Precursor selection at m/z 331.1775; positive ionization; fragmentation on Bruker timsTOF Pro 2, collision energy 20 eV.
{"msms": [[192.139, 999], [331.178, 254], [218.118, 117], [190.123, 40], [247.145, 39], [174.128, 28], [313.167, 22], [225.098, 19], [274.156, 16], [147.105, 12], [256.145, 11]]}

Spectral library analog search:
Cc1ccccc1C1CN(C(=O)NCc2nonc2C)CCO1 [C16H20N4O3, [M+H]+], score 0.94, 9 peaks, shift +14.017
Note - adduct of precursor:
[M+H]+
Possible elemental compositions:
C17H22N4O3 (+3.1 ppm), C16H26O7 (+7.2 ppm), C22H22N2O (-9.1 ppm); 38 CHNOPSFCl formulas within 10 ppm
Formula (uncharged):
C17H22N4O3
Report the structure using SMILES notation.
CCc1ccc(C2CN(C(=O)NCc3nonc3C)CCO2)cc1
